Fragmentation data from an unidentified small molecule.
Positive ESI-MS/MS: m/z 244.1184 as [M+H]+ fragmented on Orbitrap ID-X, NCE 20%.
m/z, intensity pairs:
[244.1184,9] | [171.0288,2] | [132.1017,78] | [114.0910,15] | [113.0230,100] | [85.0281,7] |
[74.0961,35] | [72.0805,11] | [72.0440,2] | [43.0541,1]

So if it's [M+H]+, the molecule itself is 244.1184 - 1.0073 = 243.1111 Da.
Within 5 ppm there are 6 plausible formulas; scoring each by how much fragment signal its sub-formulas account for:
C11H17NO5 +1.9 ppm, 100%
C9H19F2NO2S +2.7 ppm, 97%
C8H18FNO6 -2.8 ppm, 50%
C12H13N5O -3.6 ppm, 25%
Coverage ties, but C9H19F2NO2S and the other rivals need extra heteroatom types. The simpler C11H17NO5 is right (+1.9 ppm; RDBE 4).
Here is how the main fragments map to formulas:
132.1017 C6H14NO2+, loss of C5H4O3
114.0910 C6H12NO+, loss of C5H6O4
113.0230 C5H5O3+, loss of C6H13NO2
74.0961 C4H12N+, loss of C7H6O5
72.0805 C4H10N+, loss of C7H8O5
Pieces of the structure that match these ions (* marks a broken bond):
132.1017 *OCC(=O)N(CC)CC
114.0910 *CC(=O)N(CC)CC
113.0230 *C(=O)C=CC(=O)OC
74.0961 *N(CC)CC
Top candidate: Tepilamide, C11H17NO5, SMILES CCN(CC)C(=O)COC(=O)C=CC(=O)OC
